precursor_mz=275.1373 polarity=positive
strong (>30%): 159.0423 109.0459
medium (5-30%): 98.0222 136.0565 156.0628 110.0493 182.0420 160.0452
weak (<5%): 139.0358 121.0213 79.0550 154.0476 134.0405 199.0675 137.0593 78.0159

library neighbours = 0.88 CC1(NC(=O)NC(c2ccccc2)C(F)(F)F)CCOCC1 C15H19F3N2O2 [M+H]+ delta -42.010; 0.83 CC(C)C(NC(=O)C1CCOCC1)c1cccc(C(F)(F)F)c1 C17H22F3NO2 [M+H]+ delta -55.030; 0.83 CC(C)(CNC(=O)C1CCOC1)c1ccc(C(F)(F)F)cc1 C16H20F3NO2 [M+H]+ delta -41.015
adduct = [M+H]+
candidate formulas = C15H21ClF2 (+0.1 ppm), C13H17F3N2O (+2.6 ppm), C7H19FN4O6 (+4.2 ppm), C15H18N2O3 (-6.3 ppm), C7H20ClFN6O2 (-7.3 ppm); 20 CHNOPSFCl formulas within 10 ppm
formula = C13H17F3N2O
fragments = 182.0420 C9H6F2NO+, 159.0423 C8H6F3+, 139.0358 C8H5F2+, 121.0213 C3H3F2N2O+, 98.0222 C2H3F3N+
rdbe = 5
smiles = CCC(C)NC(=O)NC(c1ccccc1)C(F)(F)F
instrument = Bruker timsTOF Pro 2
collision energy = 40 eV
ccs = 156.4
